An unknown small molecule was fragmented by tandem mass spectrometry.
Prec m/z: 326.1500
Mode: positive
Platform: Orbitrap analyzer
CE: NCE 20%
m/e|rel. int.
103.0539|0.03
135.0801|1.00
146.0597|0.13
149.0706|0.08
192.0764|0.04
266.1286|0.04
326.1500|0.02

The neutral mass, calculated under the [M+H]+ assumption, is 326.1500 - 1.0073 = 325.1427 Da.
Candidates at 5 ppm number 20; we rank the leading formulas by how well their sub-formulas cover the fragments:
C18H19N3O3 +0.3 ppm, 100%
C13H20ClN7O +2.9 ppm, 100%
C15H20FN3O4 -3.3 ppm, 100%
Candidate C18H19N3O3 preferred (+0.3 ppm, RDBE 11); candidates such as C13H20ClN7O achieve the same coverage only with more heteroatom kinds.
Proposed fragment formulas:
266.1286 C16H16N3O+, loss of C2H4O2
192.0764 C9H10N3O2+, loss of C9H10O
135.0801 C9H11O+, loss of C9H9N3O2
Possible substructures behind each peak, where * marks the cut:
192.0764 *c1nc(-c2ccc(C)n(C)c2=O)no1
135.0801 *C(C)(OC)c1ccccc1
The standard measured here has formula C18H19N3O3 and structure O(C)C(C)(c1ccccc1)c1nc(-c2ccc(C)n(C)c2=O)no1.
